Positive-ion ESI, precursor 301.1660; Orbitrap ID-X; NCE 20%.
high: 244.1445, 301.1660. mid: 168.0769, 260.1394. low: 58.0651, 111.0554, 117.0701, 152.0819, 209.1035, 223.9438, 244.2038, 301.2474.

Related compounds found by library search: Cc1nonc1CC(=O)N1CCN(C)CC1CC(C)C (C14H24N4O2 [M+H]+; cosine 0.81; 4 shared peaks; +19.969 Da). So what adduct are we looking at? [M+H]+. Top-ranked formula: C16H20N4O2. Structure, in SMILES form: Cc1nonc1C(=O)N1CCN(C)C(Cc2ccccc2)C1.
